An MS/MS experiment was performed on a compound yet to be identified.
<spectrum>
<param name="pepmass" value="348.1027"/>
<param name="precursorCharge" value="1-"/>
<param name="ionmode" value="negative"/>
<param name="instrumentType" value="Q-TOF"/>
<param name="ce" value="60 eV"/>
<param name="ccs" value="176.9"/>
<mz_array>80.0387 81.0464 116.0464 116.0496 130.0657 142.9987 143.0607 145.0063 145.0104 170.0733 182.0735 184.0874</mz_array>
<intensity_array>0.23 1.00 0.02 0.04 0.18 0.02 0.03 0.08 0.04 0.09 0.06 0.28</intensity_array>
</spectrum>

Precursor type [M-H]-; M(neutral) = 348.1027 + 1.0073 = 349.1100 Da.
Mass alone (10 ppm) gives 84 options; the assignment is C16H19N3O4S, error +1.0 ppm, RDBE 9.
Going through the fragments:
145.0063 C4H5N2O2S-, loss of C12H13NO2
130.0657 C9H8N-, loss of C7H10N2O4S
116.0496 C8H6N-, loss of C8H12N2O4S
81.0464 C4H5N2-, loss of C12H13NO4S
80.0387 C4H4N2-, loss of C12H14NO4S
Candidate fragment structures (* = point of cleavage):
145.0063 *S(=O)(=O)c1ccnn1C
130.0657 *C1Cc2ccccc2N(*)C1
81.0464 *c1ccnn1C
80.0387 *c1ccnn1C
Answer: C16H19N3O4S, S(=O)(=O)(c1ccnn1C)N1CC(CCC(=O)O)Cc2ccccc21
